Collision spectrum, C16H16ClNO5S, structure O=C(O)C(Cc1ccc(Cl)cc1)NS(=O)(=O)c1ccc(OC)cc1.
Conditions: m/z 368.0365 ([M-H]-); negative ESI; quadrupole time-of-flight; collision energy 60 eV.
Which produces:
63.9636 19 O2S-
78.9741 2 HNO2S-
92.0272 68
107.0382 61
107.0511 100 C7H7O-
108.0223 31
155.9893 12
171.0078 52
186.0217 5 C7H8NO3S-
Collision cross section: 185.6
